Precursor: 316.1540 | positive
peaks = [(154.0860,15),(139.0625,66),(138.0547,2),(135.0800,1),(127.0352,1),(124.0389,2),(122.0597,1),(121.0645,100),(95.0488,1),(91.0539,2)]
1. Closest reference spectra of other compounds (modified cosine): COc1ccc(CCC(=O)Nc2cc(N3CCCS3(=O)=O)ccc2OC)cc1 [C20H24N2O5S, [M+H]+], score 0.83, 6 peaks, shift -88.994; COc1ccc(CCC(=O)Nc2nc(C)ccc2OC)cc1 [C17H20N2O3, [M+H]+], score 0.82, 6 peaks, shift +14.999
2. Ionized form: [M+H]+
3. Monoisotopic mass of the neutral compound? 315.1471
4. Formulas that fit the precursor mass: C18H21NO4 (-1.1 ppm), C12H22N5O3P (+2.2 ppm), C11H27ClN3O3P (-3.6 ppm), C13H24F3NO2S (-4.0 ppm); 19 CHNOPSFCl formulas within 5 ppm
5. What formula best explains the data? C18H21NO4
6. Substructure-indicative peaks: 121.0645 = methoxybenzyl
7. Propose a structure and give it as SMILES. COc1ccc(CCC(=O)Nc2cc(OC)ccc2OC)cc1
8. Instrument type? Orbitrap ID-X
9. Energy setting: NCE 60%
